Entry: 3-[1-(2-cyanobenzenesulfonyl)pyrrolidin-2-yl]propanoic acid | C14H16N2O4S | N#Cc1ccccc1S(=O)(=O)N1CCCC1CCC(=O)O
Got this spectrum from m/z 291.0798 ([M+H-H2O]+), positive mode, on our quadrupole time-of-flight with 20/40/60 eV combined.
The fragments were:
291.080/70 (C14H15N2O3S+)
165.996/25 (C7H4NO2S+)
140.072/2 (C7H10NO2+)
130.041/18
125.084/13 (C7H11NO+)
124.076/14 (C7H10NO+)
102.034/100 (C7H4N+)
96.082/22 (C6H10N+)
80.050/4 (C5H6N+)
76.018/5
75.023/13 (C6H3+)
74.015/4 (C6H2+)
68.049/2 (C4H6N+)
CCS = 156.8
